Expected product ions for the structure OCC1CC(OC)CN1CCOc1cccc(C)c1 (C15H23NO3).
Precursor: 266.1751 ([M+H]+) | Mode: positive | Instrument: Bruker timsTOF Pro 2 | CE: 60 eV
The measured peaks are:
S [30-100%]: 91.055
M [5-30%]: 68.050 77.039 80.050 82.066 94.065 96.081 100.076 105.070 108.081 115.055
W [0-5%]: 79.054 84.081 93.058 98.097 110.098 117.070 120.058 126.092
